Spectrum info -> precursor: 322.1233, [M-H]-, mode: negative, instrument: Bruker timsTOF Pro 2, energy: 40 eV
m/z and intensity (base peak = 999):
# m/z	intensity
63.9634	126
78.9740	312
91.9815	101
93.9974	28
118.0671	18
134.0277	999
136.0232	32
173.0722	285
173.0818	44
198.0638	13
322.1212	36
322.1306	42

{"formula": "C15H21N3O3S", "smiles": "CN1C(=O)CC(CNS(=O)(=O)CC2CC2)C1c1ccncc1"}
